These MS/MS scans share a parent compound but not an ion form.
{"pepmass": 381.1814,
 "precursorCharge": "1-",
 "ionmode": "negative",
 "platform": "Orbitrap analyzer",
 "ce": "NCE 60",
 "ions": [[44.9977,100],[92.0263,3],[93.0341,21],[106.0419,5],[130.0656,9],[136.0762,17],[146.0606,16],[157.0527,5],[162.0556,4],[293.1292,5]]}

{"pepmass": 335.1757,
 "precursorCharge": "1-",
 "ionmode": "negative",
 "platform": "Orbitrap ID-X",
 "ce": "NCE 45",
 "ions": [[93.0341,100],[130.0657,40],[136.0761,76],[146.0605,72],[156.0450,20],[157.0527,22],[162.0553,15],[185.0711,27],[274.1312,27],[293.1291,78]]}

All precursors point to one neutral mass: 336.1832 from 381.1814 as [M+HCOO]-, 336.1830 from 335.1757 as [M-H]-.
{"formula": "C21H24N2O2", "fragments": "from the [M+HCOO]- precursor, 146.0606 C9H8NO-, 136.0762 C8H10NO-, 130.0656 C9H8N-, 106.0419 C7H6O-, 93.0341 C6H5O-", "smiles": "CC(C)Oc1cccc(CN(C)C(=O)Cc2c[nH]c3ccccc23)c1"}
